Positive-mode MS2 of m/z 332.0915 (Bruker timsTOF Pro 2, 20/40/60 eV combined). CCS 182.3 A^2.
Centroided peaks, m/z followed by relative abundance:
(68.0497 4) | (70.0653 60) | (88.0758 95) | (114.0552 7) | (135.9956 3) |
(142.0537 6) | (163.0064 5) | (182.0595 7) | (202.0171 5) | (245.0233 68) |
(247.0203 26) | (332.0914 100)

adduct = [M+H]+
formula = C15H14ClN5O2
smiles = N#Cc1ccc(-n2ccc(NC(=O)N3CCC(O)C3)n2)c(Cl)c1
